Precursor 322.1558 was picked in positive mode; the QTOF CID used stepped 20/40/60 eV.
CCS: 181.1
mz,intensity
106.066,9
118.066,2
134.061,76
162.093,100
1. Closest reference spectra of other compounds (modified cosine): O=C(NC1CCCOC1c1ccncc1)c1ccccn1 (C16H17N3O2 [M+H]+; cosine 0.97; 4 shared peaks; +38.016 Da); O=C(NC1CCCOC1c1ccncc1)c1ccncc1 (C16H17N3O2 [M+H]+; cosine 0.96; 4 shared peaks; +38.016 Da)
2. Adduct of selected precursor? [M+H]+
3. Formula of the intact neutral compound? C19H19N3O2
4. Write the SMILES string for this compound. O=C(NC1CCCOC1c1ccncc1)c1cc2ccccn2c1
